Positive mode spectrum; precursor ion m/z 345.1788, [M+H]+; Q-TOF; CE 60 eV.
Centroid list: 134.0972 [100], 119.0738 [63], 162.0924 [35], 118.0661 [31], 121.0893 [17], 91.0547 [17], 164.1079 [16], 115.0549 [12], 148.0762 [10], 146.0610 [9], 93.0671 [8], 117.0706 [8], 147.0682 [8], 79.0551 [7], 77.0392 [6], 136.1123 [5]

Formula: C17H23F3N2O2
Groups: amide; alcohol; pyridine; piperidine; trifluoromethyl
Smiles: Cc1nc(C(C)C)ccc1C(=O)N1CCC(CO)(C(F)(F)F)CC1
Name: {1-[2-methyl-6-(propan-2-yl)pyridine-3-carbonyl]-4-(trifluoromethyl)piperidin-4-yl}methanol
